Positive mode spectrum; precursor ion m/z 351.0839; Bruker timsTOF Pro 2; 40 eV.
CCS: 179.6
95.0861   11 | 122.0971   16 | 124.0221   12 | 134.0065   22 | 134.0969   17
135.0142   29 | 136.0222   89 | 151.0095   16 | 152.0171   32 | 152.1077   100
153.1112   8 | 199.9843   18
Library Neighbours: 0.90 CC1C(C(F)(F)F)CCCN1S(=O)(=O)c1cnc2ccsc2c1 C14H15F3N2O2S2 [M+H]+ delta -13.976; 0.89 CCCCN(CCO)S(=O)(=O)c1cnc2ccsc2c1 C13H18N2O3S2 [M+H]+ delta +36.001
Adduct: [M+H]+
Formula: C16H18N2O3S2
Precursor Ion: C16H19N2O3S2+
Fragments: 199.9843 C7H6NO2S2+, 152.1077 C9H14NO+, 152.0171 C7H6NOS+, 136.0222 C7H6NS+, 135.0142 C7H5NS+, 134.0969 C9H12N+, 134.0065 C7H4NS+, 122.0971 C8H12N+
Smiles: O=S(=O)(c1cnc2ccsc2c1)N1CC2(CCC2)C2COCC21
